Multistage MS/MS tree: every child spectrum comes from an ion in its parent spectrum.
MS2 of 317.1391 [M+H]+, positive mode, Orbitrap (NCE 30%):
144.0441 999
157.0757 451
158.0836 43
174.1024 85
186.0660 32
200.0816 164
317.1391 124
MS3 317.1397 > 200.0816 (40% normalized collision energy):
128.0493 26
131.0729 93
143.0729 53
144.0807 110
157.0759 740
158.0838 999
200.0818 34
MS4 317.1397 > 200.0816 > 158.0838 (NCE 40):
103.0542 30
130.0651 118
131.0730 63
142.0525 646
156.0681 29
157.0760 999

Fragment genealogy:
C19H17N4O+ -(C8H7N)-> C11H10N3O+ -(CNO)-> C10H10N2+
Which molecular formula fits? C19H16N4O. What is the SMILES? Cn1cc(C=NNC(=O)c2cccc3cc[nH]c23)c2ccccc21.
